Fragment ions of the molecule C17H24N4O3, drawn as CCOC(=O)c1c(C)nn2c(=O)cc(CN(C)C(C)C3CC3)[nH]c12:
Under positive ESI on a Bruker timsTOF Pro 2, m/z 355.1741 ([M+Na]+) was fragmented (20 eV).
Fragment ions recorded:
97.075 3
241.069 41 C10H10N4NaO2+
287.113 30 C12H16N4NaO3+
309.133 54 C15H18N4NaO2+
327.148 4
355.175 100 C17H24N4NaO3+
